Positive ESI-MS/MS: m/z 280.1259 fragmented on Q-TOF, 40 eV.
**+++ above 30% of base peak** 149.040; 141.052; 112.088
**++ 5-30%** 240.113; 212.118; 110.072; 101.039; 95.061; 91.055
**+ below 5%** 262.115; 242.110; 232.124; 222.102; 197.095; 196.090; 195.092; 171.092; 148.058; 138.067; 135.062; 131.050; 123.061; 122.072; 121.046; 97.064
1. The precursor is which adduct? [M+H]+
2. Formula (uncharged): C14H15F2N3O
3. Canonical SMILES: c1ccc(C(F)F)cc1CC(=O)Nc1[nH]nc(C)c1C
